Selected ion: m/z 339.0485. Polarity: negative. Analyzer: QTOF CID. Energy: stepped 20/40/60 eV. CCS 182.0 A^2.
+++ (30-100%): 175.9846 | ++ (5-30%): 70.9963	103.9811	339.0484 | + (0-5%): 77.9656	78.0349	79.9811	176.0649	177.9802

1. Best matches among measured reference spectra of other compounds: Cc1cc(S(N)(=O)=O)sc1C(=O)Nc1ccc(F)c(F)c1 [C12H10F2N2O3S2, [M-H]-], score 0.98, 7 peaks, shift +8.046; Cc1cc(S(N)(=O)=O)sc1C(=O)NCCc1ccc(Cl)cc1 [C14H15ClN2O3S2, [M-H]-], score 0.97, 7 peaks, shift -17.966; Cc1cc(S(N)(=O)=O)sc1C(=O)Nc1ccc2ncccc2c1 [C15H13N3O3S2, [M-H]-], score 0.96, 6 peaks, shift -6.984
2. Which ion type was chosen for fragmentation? [M-H]-
3. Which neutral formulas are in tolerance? C14H16N2O4S2 (+1.8 ppm), C10H16N2O9S (-5.5 ppm), C11H15Cl2F5N2 (+7.4 ppm), C13H15ClF2O6 (+9.6 ppm); 120 CHNOPSFCl formulas within 10 ppm
4. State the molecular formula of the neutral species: C14H16N2O4S2
5. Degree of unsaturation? 8
6. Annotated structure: c1cccc(OCC)c1NC(=O)c1sc(S(N)(=O)=O)cc1C
